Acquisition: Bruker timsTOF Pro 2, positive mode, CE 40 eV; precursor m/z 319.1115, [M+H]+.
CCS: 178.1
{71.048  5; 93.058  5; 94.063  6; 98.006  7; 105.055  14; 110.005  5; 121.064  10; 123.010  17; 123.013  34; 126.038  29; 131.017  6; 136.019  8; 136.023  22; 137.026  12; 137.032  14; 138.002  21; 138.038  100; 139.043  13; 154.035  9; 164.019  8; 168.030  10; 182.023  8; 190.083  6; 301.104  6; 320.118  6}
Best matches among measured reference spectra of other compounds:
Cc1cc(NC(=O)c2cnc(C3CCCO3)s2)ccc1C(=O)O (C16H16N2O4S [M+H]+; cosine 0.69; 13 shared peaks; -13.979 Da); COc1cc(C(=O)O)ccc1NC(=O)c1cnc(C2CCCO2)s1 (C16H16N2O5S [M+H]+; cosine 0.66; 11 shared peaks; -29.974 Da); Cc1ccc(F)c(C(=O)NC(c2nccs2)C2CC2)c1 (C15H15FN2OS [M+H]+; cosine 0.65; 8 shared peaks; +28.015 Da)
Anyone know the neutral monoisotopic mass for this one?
318.1038
Formulas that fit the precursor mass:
C12H21ClF2O5 (-1.1 ppm), C10H17F3N2O6 (+1.1 ppm), C16H18N2O3S (+1.3 ppm), C10H23ClN2O5S (+8.2 ppm), C16H15FN2O4 (+8.3 ppm); 63 CHNOPSFCl formulas within 10 ppm
Elemental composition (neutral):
C16H18N2O3S
Structure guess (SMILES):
O=C(NCCc1cccc(O)c1)c1cnc(C2CCCO2)s1
